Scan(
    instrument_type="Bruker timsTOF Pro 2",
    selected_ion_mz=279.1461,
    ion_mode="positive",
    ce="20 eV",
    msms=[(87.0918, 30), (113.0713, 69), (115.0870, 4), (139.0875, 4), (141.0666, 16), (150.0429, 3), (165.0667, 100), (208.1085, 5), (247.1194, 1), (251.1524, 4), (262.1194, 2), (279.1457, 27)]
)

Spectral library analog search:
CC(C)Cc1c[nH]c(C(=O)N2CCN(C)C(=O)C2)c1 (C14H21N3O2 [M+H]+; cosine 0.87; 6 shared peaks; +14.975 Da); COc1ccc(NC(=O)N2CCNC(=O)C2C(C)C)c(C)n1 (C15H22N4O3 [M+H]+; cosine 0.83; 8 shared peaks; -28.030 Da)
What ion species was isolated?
[M+H]+
Best-fit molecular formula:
C13H18N4O3
Annotate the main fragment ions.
251.1524 C12H19N4O2+; 208.1085 C10H14N3O2+; 165.0667 C8H9N2O2+; 141.0666 C6H9N2O2+; 139.0875 C7H11N2O+; 115.0870 C5H11N2O+; 113.0713 C5H9N2O+; 87.0918 C4H11N2+
Which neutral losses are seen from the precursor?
CO (carbon monoxide) to 251.1524
Annotated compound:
N-(2-methoxy-5-methylpyridin-3-yl)-2-methyl-3-oxopiperazine-1-carboxamide
Proposed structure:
COc1ncc(C)cc1NC(=O)N1CCNC(=O)C1C
